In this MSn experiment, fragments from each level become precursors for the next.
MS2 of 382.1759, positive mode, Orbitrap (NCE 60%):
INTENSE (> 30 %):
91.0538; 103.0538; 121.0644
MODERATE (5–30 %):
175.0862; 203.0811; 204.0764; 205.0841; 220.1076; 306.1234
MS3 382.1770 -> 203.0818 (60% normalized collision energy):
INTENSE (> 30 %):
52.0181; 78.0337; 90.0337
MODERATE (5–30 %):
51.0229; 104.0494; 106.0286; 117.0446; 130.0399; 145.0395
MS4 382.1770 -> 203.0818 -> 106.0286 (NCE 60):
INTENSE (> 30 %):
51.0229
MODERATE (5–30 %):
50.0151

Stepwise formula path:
C21H24N3O4+ -(C10H13NO2)-> C11H11N2O2+
Question: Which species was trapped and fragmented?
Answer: [M+H]+
Question: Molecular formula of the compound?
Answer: C21H23N3O4
Question: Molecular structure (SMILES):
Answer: COC(=O)C(Cc1ccccc1)NC(=O)c1cc(C(C)C)nc2onc(C)c12
Question: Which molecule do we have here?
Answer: EiM08-20111
